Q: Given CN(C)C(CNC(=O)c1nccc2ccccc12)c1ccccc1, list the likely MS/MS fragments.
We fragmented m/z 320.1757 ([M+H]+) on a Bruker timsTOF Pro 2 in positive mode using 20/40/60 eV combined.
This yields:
**+++ >30%** 128.051 [C9H6N+]; 275.119 [C18H15N2O+]
**++ 5-30%** 257.108 [C18H13N2+]
**+ <5%** 101.039 [C8H5+]; 103.055 [C8H7+]; 146.061 [C9H8NO+]; 156.046 [C10H6NO+]; 184.064 [C11H8N2O+]; 320.176 [C20H22N3O+]
Collision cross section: 179.3
